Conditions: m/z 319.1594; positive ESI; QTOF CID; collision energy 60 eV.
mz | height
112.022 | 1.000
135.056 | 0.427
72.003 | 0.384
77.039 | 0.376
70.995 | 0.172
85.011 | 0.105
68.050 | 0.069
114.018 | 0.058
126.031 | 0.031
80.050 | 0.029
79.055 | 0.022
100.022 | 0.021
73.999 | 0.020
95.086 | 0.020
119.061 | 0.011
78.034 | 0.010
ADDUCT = [M+H]+
FORMULA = C16H22N4OS
GROUPS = amide; pyrazole; thiazole
SMILES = Cc1csc(CNC(=O)c2cc(C3CC3)nn2C(C)(C)C)n1
NAME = 1-tert-butyl-3-cyclopropyl-N-[(4-methyl-1,3-thiazol-2-yl)methyl]-1H-pyrazole-5-carboxamide
